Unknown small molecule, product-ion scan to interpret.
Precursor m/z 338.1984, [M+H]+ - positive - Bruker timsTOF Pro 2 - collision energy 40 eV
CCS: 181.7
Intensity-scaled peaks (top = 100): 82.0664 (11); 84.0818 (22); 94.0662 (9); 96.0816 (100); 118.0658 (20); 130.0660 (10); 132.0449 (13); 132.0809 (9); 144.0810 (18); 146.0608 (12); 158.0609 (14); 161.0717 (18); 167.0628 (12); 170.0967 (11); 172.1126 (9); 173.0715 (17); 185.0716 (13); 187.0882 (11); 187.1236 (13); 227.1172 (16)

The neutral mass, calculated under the [M+H]+ assumption, is 338.1984 - 1.0073 = 337.1911 Da.
22 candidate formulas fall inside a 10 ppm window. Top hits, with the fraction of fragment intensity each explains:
C16H24FN5O2 -0.8 ppm, 92%
C17H28N3O2P -2.3 ppm, 92%
C19H23N5O +2.6 ppm, 100%
C16H27N5OS -7.4 ppm, 92%
Fragment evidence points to C19H23N5O; deviation +2.6 ppm, 11 rings plus double bonds.
Candidate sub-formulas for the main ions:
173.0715 C10H9N2O+, loss of C9H15N3
144.0810 C10H10N+, loss of C9H14N4O
118.0658 C8H8N+, loss of C11H16N4O
96.0816 C6H10N+, loss of C13H14N4O
84.0818 C5H10N+, loss of C14H14N4O
Our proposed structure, c1c(C(=O)N2CC3CCCN3Cc3ccccc32)nnn1CC1CC1, matches the formula C19H23N5O.
